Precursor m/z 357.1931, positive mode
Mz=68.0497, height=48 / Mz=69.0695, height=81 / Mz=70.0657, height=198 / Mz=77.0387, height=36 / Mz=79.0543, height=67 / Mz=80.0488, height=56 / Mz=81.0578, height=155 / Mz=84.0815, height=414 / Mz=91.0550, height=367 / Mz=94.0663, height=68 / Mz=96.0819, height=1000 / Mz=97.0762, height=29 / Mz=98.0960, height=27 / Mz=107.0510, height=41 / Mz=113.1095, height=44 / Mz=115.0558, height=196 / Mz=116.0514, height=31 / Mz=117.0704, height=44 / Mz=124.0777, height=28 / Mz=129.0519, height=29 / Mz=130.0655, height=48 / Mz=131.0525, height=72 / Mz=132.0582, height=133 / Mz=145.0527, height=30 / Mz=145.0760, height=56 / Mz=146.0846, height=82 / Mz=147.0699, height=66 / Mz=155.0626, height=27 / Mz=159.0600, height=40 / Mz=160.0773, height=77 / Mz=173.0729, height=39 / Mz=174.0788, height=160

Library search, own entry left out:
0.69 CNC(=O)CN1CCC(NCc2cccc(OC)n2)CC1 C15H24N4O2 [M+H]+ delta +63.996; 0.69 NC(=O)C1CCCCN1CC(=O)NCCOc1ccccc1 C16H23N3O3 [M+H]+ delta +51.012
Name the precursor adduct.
[M+H]+
Formula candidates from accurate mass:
C19H24N4O3 (+2.8 ppm), C10H29N8O2PS (-3.8 ppm), C12H29FN6OS2 (+8.4 ppm); 49 CHNOPSFCl formulas within 10 ppm
Provide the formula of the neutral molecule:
C19H24N4O3
What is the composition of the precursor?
C19H25N4O3+
Major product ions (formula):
96.0819 C6H10N+, 91.0550 C7H7+, 84.0815 C5H10N+
RDB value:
10
Putative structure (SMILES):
COc1cccc(C2(c3noc(CN4CCCCC(N)C4=O)n3)CC2)c1
Instrument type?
Bruker timsTOF Pro 2
CE:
60 eV
Collision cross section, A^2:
181.4
